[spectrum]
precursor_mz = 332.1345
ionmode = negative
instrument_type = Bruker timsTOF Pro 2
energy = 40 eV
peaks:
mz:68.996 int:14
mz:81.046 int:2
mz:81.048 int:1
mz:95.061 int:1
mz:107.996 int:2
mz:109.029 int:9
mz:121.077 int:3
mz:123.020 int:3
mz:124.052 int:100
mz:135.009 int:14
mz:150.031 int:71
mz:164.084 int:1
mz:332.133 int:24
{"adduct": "[M-H]-", "formula": "C13H18F3N5O2", "smiles": "N(C(=O)N1CCN(CC(F)(F)F)C(C)C1)c1ccnc(OC)n1"}
